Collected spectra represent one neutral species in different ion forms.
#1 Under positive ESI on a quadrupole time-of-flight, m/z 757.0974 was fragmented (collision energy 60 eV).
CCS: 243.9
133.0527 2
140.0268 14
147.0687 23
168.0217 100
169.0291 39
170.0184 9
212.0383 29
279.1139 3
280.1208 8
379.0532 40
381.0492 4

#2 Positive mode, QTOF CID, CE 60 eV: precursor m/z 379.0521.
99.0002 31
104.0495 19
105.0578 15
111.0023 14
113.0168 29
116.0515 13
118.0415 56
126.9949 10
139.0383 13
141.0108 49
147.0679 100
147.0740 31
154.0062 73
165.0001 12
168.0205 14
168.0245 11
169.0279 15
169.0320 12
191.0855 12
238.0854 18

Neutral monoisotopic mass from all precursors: 378.0451 from 757.0974 as [2M+H]+; 378.0448 from 379.0521 as [M+H]+.
Composition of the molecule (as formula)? C17H15ClN2O4S. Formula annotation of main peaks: from the [2M+H]+ precursor, 212.0383 C9H10NO3S+; 168.0217 C8H7ClNO+; 140.0268 C7H7ClN+. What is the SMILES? O=C1NCCc2ccc(S(=O)(=O)N3CCOc4ccc(Cl)cc43)cc21.
